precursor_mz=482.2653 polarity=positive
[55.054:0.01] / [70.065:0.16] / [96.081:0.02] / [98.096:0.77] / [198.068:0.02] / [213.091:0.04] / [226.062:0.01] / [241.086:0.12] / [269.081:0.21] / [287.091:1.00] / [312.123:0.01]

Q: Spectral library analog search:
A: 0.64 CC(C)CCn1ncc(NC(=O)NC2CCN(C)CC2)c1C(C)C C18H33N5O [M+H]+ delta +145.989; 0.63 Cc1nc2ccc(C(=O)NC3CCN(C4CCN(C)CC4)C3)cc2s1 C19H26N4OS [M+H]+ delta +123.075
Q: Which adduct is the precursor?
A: [M+H]+
Q: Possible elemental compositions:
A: C27H35N3O5 (+0.7 ppm), C16H37F2N5O9 (+4.3 ppm), C27H44ClNS2 (-4.9 ppm); 66 CHNOPSFCl formulas within 5 ppm
Q: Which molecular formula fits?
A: C27H35N3O5
Q: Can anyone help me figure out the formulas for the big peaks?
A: 269.081 C16H13O4+; 241.086 C15H13O3+; 213.091 C14H13O2+; 98.096 C6H12N+; 70.065 C4H8N+
Q: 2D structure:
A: CCC(=O)N1CCOc2c(cc(-c3cc(OC)cc(OC)c3)cc2C(=O)NC2CCCN(C)C2)C1
Q: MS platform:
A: Orbitrap ID-X
Q: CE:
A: 60% (normalized)
